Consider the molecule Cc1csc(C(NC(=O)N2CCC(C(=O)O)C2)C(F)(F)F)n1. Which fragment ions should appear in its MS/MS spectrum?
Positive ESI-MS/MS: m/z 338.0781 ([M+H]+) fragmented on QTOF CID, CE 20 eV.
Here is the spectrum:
|ProductMz|INTENSITY|
|---|---|
|223.0155|1.000|
|116.0713|0.425|
|203.0095|0.086|
|180.0100|0.083|
|142.0508|0.048|
|338.0789|0.048|
|98.0608|0.040|
|318.0725|0.030|
Collision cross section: 166.6
